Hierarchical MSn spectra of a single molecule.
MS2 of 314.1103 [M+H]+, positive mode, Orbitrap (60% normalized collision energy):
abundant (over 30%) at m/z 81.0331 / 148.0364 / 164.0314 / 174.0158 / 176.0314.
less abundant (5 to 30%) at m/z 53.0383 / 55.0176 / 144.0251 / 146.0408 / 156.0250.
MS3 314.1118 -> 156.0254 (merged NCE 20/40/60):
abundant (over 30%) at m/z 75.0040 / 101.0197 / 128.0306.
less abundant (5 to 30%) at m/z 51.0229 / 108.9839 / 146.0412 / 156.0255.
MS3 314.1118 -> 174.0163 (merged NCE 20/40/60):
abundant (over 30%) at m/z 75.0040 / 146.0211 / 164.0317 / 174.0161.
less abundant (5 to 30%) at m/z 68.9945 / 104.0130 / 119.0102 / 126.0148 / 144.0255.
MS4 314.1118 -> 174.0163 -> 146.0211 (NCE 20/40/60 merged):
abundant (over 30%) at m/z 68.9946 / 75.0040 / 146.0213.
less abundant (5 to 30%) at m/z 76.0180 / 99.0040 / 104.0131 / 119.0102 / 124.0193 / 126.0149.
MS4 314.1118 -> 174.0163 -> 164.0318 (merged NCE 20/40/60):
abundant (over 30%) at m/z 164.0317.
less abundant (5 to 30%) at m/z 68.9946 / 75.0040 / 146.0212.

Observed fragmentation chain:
C14H15F3N3O2+ -(C7H11FN2O)-> C7H4F2NO+
C14H15F3N3O2+ -(C7H12N2O)-> C7H3F3NO+ -(CO)-> C6H3F3N+
Which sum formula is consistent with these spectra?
C14H14F3N3O2
Candidate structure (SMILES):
O=C1CC2(CCN(C(=O)c3cncc(C(F)(F)F)c3)C2)CN1
